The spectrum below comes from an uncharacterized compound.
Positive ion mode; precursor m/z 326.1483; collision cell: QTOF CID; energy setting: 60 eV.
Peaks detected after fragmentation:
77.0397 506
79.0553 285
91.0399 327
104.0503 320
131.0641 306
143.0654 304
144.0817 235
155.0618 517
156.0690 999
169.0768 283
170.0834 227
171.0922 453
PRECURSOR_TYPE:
[M+H]+
What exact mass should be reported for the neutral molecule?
325.1402
Assign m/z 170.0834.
C11H10N2+
Loss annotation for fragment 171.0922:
C5H8F3NO
From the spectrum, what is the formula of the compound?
C16H18F3N3O
Substructures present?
amide; pyridine; imidazole; trifluoromethyl
SMILES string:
Cc1c(C(=O)NC(C)(C)C(F)(F)F)ccc2cnc(C3CC3)n12
